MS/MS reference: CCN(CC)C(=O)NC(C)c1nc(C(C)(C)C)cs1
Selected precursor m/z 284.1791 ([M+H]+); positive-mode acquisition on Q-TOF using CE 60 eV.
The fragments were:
99.027:22 112.022:73[C5H6NS+] 125.029:35[C6H7NS+] 138.038:221[C7H8NS+] 152.053:999[C8H10NS+] 153.061:545[C8H11NS+] 168.085:237[C9H14NS+]
